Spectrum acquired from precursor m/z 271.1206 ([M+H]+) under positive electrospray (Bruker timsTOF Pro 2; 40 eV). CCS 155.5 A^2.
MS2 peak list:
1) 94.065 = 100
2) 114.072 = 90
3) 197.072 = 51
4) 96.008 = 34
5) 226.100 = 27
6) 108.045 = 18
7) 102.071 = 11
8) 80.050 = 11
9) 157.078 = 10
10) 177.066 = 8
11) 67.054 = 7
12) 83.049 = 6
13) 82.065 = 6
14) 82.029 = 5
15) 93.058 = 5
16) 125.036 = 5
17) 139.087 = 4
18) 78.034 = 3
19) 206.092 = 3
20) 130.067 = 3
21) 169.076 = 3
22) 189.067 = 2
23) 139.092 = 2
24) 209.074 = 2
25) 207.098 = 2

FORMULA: C11H15FN4O3
GROUPS: amide, tertiary amine, pyrrolidine
SMILES: C(C(N)=O)N1CC(F)CC1CNC(=O)c1ccon1
